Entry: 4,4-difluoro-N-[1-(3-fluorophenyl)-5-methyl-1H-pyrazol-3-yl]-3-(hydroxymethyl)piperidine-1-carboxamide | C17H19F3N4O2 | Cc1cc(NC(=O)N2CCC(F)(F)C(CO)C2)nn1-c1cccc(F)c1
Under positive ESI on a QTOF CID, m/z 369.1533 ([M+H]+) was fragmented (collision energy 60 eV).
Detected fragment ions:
strong (>30%): 135.048 148.056 149.053 [C5H7F2N2O+] 150.059 218.073
medium (5-30%): 95.030 [C6H4F+] 114.072 [C6H9FN+] 122.041 [C4H6F2NO+] 128.050 [C6H7FNO+] 146.040 [C9H5FN+] 151.067 [C5H9F2N2O+] 155.061 [C7H8FN2O+] 160.044 [C9H5FN2+] 163.067 [C9H8FN2+] 173.052 [C7H7F2N2O+] 175.065 [C10H8FN2+] 176.043 178.042 190.078 [C10H9FN3+] 203.050
